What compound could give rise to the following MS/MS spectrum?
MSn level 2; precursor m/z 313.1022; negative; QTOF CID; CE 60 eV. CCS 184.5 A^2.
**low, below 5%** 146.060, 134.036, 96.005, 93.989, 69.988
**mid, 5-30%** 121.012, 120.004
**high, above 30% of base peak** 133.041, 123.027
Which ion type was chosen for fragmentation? [M-H]-
Which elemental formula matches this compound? C17H18N2O2S
Structure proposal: CCC(=O)Nc1cccc(NC(=O)c2cc3c(s2)CCC3)c1
